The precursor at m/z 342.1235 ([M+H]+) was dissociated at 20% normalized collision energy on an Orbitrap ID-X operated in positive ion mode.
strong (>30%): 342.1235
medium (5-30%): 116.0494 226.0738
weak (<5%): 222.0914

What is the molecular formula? C21H15N3O2. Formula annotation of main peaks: 226.0738 C13H10N2O2+; 116.0494 C8H6N+. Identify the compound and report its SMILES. Cc1ccc2c(c1)N(Cc1ccc(C#N)cc1)C(=O)c1cccnc1O2.
